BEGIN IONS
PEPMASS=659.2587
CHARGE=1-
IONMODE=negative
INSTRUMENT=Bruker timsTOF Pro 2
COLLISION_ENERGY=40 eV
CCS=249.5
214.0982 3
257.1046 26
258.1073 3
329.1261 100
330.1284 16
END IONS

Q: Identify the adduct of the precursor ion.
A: [2M-H]-
Q: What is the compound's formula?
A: C16H18N4O4
Q: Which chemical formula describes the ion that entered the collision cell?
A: C32H35N8O8-
Q: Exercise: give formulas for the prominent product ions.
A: 329.1261 C16H17N4O4-; 257.1046 C13H13N4O2-
Q: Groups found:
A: carboxylic acid, amide, benzene ring, pyrazole
Q: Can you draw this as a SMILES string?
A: Cc1nn(C)cc1C(=O)Nc1ccc(C(=O)NCCC(=O)O)cc1
